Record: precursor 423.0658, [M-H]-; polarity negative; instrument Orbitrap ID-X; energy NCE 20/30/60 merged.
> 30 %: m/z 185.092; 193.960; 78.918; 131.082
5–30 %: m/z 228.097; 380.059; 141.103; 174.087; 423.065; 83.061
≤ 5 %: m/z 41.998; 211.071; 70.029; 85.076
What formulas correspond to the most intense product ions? 228.097 C9H14N3O4-, 193.960 C8H5BrN-, 185.092 C8H13N2O3-, 131.082 C5H11N2O2-, 78.918 Br-. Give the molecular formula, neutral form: C17H21BrN4O4. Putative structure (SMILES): NC(=O)NCCCC(NC(=O)CCn1ccc2c(Br)cccc21)C(=O)O. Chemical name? EiM08-12025.
